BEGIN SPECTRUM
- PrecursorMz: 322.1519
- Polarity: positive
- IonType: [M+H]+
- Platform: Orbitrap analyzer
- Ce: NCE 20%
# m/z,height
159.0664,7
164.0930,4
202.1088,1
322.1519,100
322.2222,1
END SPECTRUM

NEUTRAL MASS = 321.1450
CANDIDATE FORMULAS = C9H22F3N5O2S (0.0 ppm), C15H15N9 (-1.3 ppm), C14H27NO3S2 (+4.3 ppm); 15 CHNOPSFCl formulas within 5 ppm
FORMULA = C15H15N9
GROUPS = nitrile, imidazole, pyrimidine
SMILES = CN(c1ncnc2c1ncn2C)C1CN(c2nccnc2C#N)C1
